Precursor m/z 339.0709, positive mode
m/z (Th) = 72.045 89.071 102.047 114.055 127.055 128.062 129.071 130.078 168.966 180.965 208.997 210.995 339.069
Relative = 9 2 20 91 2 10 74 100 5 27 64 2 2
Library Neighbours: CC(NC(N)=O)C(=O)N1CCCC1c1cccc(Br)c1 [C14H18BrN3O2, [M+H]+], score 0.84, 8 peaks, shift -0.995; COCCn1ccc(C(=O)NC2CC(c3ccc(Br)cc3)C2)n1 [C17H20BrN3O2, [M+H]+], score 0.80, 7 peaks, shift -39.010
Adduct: [M+H]+
Neutral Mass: 338.0630
Formula: C15H19BrN2O2
Fragments: 208.997 C10H10Br+, 180.965 C8H6Br+, 130.078 C10H10+, 129.071 C10H9+, 114.055 C5H8NO2+
Smiles: CC(=O)NCCC(=O)NC1(c2cccc(Br)c2)CCC1
Name: N-[1-(3-bromophenyl)cyclobutyl]-3-acetamidopropanamide
Instrument: Bruker timsTOF Pro 2
Collision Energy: 20/40/60 eV combined
Ccs: 174.9
